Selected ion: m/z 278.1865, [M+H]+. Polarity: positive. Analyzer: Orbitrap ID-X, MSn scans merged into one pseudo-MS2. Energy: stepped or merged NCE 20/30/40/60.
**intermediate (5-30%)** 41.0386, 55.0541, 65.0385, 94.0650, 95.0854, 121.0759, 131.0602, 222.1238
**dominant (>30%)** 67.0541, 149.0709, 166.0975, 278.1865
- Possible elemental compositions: C15H23N3O2 (+0.7 ppm), C8H23N9S (-1.8 ppm), C12H24FN3O3 (-3.4 ppm), C10H24ClN7 (+3.8 ppm)
- what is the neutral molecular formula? C15H23N3O2
- Which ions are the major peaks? 166.0975 C8H12N3O+; 149.0709 C8H9N2O+; 121.0759 C7H9N2+; 94.0650 C6H8N+; 67.0541 C5H7+
- What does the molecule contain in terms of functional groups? amide, pyrimidine
- Write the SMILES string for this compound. CC(C)c1ncncc1C(=O)NC1CCOC(C)(C)C1
